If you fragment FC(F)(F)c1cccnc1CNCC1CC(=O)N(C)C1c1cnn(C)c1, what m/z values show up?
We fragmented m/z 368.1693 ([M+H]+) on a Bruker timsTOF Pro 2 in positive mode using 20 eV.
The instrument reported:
strong (>30%): 189.0643 [C8H8F3N2+] 337.1280 [C16H16F3N4O+]
medium (5-30%): 255.0749 [C12H10F3N2O+] 368.1702 [C17H21F3N5O+] 180.1139 [C9H14N3O+]
Ion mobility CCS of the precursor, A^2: 182.9
